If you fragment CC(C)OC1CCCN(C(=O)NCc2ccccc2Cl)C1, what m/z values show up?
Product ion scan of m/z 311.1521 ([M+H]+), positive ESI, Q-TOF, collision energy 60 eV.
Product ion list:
moz:67.0549; h:2; label:C5H7+
moz:82.0659; h:4; label:C5H8N+
moz:84.0815; h:100; label:C5H10N+
moz:89.0391; h:8; label:C7H5+
moz:99.0005; h:4
moz:125.0157; h:54; label:C7H6Cl+
